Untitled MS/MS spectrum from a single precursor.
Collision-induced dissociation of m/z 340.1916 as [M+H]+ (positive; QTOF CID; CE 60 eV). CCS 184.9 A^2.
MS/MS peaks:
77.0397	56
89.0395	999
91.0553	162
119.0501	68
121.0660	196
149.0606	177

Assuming [M+H]+, what neutral mass results? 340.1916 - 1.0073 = 339.1843 Da.
Even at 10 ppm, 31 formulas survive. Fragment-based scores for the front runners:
C14H25N7OS +0.6 ppm, 100%
C18H26FNO4 -0.8 ppm, 100%
C21H25NO3 +2.6 ppm, 100%
C16H26ClN5O +5.1 ppm, 100%
Candidate C21H25NO3 preferred (+2.6 ppm, RDBE 10); candidates such as C14H25N7OS achieve the same coverage only with more heteroatom kinds.
Peak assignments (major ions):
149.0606 C9H9O2+, loss of C12H17NO
121.0660 C8H9O+, loss of C13H17NO2
119.0501 C8H7O+, loss of C13H19NO2
91.0553 C7H7+, loss of C14H19NO3; benzyl/tropylium
89.0395 C7H5+, loss of C14H21NO3
77.0397 C6H5+, loss of C15H21NO3; phenyl
Verdict: COCc1cccc(C(=O)N2CCC(c3ccccc3)C(CO)C2)c1 (formula C21H25NO3).
Closely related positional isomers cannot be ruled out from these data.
